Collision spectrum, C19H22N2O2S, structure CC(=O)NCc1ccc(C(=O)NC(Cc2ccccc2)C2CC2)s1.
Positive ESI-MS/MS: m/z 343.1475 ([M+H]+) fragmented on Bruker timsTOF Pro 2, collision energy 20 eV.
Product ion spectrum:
LARGE (above 30% of base peak): 343.148, 182.028, 145.102, 128.017
MEDIUM (5-30%): 284.111, 272.111, 199.055, 140.018, 91.055
SMALL (below 5%): 143.087, 117.071, 112.022, 110.991
